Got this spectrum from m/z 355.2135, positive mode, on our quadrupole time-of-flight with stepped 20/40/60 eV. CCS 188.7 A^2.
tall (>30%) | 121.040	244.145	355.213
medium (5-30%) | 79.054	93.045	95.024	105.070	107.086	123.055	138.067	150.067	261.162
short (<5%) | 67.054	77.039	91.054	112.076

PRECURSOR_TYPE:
[M+H]+
Proposed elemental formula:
C20H26N4O2
Give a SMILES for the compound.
C(=C)n1nccc1C(=O)N1CCC2CCC(NC(=O)C34CC(C3)C4)C1C2
